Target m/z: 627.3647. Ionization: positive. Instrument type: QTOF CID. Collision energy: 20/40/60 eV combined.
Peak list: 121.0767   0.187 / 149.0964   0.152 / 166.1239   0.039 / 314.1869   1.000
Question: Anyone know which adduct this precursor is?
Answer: [2M+H]+
Question: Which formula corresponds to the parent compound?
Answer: C18H23N3O2
Question: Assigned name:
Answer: N-[2-(4-hydroxy-3,5-dimethylphenyl)ethyl]-4,5,6,7-tetrahydro-1H-indazole-4-carboxamide
Question: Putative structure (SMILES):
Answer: Cc1cc(CCNC(=O)C2CCCc3[nH]ncc32)cc(C)c1O
